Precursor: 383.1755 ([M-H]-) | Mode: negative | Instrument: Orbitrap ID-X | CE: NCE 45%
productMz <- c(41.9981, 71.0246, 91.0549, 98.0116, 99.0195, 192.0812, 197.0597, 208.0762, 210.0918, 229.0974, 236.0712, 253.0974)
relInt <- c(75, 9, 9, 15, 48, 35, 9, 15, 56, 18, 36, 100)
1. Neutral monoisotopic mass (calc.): 384.1838
2. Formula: C25H24N2O2
3. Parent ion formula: C25H23N2O2-
4. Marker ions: 41.9981 = cyanate
5. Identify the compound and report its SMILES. O=C(CNC(=O)c1ccc(-c2ccccc2)cc1)NC1CCCc2ccccc21
